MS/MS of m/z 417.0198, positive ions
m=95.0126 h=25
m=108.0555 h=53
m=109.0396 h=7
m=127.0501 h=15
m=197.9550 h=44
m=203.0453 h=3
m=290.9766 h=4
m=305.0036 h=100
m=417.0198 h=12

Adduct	[M+H]+
Neutral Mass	416.0120
Formula	C17H13BrN4O4
Groups	ester; amide; benzene ring; furan; pyrazole; aryl bromide
Smiles	Cc1cc(C(=O)NN=Cc2cc(Br)ccc2OC(=O)c2ccco2)n[nH]1
Name	4-bromo-2-[(E)-{2-[(3-methyl-1H-pyrazol-5-yl)carbonyl]hydrazinylidene}methyl]phenyl furan-2-carboxylate
Instrument	Orbitrap ID-X
Collision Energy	NCE 15%
